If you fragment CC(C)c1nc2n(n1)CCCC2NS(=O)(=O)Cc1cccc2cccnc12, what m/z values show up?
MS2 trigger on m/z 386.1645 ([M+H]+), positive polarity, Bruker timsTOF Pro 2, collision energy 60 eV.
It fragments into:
115.0544(8), 116.0517(4), 141.0576(7), 142.0656(100), 164.1191(3)
